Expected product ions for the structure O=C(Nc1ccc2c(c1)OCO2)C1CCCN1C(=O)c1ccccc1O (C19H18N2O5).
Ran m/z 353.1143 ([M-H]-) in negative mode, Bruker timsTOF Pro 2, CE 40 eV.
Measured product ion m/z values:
mass	Height	Ion
256.0636	5
233.0931	100	C12H13N2O3-
205.0985	40	C11H13N2O2-
204.0901	8
203.0827	6	C11H11N2O2-
190.0872	9	C11H12NO2-
172.0764	3	C11H10NO-
144.0457	15	C9H6NO-
136.0406	21	C7H6NO2-
134.0247	24	C7H4NO2-
121.0289	3	C7H5O2-
118.0298	19	C7H4NO-
114.0562	14
108.0457	14	C6H6NO-
107.0380	8	C6H5NO-
93.0350	4	C6H5O-
